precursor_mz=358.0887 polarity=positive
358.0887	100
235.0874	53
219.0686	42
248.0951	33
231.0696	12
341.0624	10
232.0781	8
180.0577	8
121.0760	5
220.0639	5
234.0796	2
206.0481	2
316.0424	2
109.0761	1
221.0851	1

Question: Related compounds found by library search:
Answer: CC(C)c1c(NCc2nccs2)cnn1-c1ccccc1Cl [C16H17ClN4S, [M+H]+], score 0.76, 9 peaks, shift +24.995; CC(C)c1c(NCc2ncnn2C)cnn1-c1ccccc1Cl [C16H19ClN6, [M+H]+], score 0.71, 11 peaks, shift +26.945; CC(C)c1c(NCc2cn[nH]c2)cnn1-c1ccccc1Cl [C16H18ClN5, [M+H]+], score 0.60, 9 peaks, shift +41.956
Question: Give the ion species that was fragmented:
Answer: [M+H]+
Question: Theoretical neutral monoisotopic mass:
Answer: 357.0815
Question: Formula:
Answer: C17H16ClN5S
Question: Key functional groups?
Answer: nitrile, benzene ring, pyrazole, thiazole, aryl chloride
Question: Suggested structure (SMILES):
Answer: CC(C)c1c(NCc2nc(C#N)cs2)cnn1-c1ccccc1Cl
Question: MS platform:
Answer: Orbitrap ID-X
Question: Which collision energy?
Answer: NCE 20
